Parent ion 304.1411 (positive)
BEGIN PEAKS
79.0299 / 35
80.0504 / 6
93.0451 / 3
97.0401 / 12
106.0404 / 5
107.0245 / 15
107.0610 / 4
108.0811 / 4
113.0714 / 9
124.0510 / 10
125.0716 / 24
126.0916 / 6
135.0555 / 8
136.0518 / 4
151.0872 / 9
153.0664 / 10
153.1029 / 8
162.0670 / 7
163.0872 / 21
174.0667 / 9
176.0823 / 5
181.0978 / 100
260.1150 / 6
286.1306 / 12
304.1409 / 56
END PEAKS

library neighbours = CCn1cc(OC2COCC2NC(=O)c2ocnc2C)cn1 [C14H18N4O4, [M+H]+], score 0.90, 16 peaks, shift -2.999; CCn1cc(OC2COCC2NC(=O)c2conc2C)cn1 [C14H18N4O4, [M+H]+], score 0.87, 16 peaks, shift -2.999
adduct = [M+H]+
neutral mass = 303.1331
formula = C14H17N5O3
fragments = 286.1306 C14H16N5O2+, 181.0978 C9H13N2O2+, 163.0872 C9H11N2O+, 125.0716 C6H9N2O+, 124.0510 C5H6N3O+, 107.0245 C5H3N2O+, 97.0401 C4H5N2O+, 79.0299 C4H3N2+
neutral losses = H2O (water) to 286.1306
name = N-[(3S,4S)-4-[(1-ethyl-1H-pyrazol-4-yl)oxy]oxolan-3-yl]pyrazine-2-carboxamide
smiles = CCn1cc(OC2COCC2NC(=O)c2cnccn2)cn1
instrument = Bruker timsTOF Pro 2
collision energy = stepped 20/40/60 eV
ccs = 170.5
